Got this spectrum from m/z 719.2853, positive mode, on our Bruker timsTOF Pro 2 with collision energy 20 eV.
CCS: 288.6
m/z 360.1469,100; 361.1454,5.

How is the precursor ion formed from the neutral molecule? [2M+H]+
State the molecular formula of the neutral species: C20H17N5O2
Main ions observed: 360.1469 C20H18N5O2+
